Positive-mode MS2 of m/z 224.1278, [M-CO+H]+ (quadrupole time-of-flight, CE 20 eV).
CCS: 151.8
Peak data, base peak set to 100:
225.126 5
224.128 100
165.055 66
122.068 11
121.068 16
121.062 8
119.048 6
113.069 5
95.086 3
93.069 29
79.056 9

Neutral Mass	251.1158
Candidate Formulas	C13H17NO4 (-1.3 ppm), C10H18FNO5 (-5.8 ppm), C14H13N5 (-6.6 ppm), C11H22FNS2 (-9.3 ppm), C9H13N7O2 (+9.4 ppm); 10 CHNOPSFCl formulas within 10 ppm
Formula	C13H17NO4
Fragments	165.055 C9H9O3+; 121.062 C8H9O+; 119.048 C8H7O+; 93.069 C7H9+; 79.056 C6H7+
Smiles	COc1cc(C(=O)NC(C)C)cc2c1OCCO2
Name	8-methoxy-N-(propan-2-yl)-2,3-dihydro-1,4-benzodioxine-6-carboxamide
